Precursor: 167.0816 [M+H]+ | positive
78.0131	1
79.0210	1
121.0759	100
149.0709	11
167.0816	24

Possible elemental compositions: C8H10N2O2 (+0.6 ppm). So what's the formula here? C8H10N2O2. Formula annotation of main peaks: 149.0709 C8H9N2O+, 121.0759 C7H9N2+. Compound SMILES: Cc1nccc(CCC(=O)O)n1. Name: 3-(2-methylpyrimidin-4-yl)propanoic acid. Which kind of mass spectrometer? Orbitrap ID-X. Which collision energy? 20% (normalized).
